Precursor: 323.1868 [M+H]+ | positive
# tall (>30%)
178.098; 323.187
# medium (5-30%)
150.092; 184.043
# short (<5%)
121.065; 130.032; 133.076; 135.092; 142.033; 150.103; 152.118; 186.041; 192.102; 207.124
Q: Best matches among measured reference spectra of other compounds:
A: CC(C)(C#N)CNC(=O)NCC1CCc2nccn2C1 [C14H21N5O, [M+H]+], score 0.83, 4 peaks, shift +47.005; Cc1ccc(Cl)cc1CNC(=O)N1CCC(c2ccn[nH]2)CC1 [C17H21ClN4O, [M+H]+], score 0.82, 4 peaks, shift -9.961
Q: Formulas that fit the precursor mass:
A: C19H22N4O (+0.5 ppm), C16H31FOS2 (-1.6 ppm), C18H26O5 (+4.7 ppm), C11H23FN6O4 (+9.4 ppm); 25 CHNOPSFCl formulas within 10 ppm
Q: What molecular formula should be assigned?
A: C19H22N4O
Q: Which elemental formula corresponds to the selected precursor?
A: C19H23N4O+
Q: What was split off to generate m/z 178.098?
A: C10H11N
Q: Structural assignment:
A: O=C(NC1C2Cc3ccccc3C21)N1CCCC(c2cn[nH]c2)C1
Q: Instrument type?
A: Bruker timsTOF Pro 2
Q: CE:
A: 20 eV
Q: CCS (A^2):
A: 174.8
